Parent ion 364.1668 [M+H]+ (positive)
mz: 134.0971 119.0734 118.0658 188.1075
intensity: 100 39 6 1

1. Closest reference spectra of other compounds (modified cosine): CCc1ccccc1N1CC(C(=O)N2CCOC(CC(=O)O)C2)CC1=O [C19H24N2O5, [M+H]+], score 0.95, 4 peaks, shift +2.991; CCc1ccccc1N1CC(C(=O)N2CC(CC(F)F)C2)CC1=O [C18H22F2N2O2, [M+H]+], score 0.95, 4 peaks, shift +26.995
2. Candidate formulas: C21H21N3O3 (+3.4 ppm), C16H30ClN3S2 (+7.0 ppm), C13H28F3N3OS2 (-8.4 ppm), C14H26N3O6P (+9.9 ppm); 66 CHNOPSFCl formulas within 10 ppm
3. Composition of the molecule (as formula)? C21H21N3O3
4. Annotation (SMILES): CCc1ccccc1N1CC(C(=O)N2CC(=O)Nc3ccccc32)CC1=O
5. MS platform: Bruker timsTOF Pro 2
6. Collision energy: 40 eV
7. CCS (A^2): 186.8
